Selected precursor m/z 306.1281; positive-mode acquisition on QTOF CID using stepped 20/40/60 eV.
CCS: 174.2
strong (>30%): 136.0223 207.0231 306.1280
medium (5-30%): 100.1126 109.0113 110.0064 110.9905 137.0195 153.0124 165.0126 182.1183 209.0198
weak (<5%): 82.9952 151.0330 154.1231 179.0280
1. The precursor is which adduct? [M+H]+
2. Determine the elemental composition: C15H19N3O2S
3. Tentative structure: O=C(CCc1nnc(-c2ccsc2)o1)N1CCCCCC1
